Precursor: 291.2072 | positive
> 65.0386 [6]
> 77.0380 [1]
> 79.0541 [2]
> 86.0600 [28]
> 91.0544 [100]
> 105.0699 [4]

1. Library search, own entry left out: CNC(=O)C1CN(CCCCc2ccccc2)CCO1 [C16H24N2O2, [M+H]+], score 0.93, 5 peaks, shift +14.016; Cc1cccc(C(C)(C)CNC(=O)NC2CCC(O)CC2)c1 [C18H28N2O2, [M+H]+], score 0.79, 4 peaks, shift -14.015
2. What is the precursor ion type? [M+H]+
3. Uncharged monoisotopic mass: 290.1994
4. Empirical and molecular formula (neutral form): C17H26N2O2
5. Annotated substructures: amide, secondary amine, benzene ring, morpholine
6. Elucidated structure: CCCC(CCc1ccccc1)NC(=O)C1CNCCO1
7. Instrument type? Bruker timsTOF Pro 2
8. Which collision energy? 60 eV
9. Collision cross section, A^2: 172.3
